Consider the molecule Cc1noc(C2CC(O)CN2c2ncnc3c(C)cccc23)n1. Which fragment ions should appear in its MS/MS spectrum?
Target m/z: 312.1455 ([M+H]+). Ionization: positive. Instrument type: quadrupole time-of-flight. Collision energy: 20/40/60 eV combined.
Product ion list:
143.061:13 172.088:8 184.088:29 185.086:19 199.099:7 210.104:7 228.114:11 312.147:100
CCS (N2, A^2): 173.5
